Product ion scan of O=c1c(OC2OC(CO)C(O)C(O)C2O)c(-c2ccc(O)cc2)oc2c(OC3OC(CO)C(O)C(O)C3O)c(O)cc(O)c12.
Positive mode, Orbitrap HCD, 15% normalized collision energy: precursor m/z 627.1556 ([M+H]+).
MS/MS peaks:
intense, over 30%: 465.1022 [C21H21O12+]
moderate, 5 to 30%: 303.0498 [C15H11O7+]
faint, up to 5%: 145.0488 [C6H9O4+], 85.0278 [C4H5O2+]
